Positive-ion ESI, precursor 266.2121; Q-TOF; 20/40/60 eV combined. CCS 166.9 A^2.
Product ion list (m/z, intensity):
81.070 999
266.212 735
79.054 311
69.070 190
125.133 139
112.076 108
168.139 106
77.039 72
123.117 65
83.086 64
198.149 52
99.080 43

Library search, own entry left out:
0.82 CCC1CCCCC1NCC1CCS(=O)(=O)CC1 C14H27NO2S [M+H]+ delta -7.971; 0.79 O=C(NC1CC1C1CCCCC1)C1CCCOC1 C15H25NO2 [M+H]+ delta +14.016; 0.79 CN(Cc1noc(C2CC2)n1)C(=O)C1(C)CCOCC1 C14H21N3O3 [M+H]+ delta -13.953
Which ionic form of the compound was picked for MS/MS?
[M+H]+
Formula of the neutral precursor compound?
C16H27NO2
Diagnostic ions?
69.070 = prenyl cation
What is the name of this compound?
N-(4-hydroxycyclohexyl)-2,2-dimethyl-3-(2-methylprop-1-en-1-yl)cyclopropane-1-carboxamide
What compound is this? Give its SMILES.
CC(C)=CC1C(C(=O)NC2CCC(O)CC2)C1(C)C
